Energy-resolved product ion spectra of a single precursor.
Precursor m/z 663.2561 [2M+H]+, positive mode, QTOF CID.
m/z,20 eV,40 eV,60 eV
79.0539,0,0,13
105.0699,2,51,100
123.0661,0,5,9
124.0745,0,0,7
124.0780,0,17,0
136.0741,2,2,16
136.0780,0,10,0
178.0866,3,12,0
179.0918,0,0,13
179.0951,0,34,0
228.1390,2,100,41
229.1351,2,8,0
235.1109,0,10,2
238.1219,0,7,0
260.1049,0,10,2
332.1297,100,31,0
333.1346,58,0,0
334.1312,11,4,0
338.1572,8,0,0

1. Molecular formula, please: C18H21NO3S
2. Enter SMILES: COc1ccccc1NC(=O)C(C)S(=O)Cc1cccc(C)c1
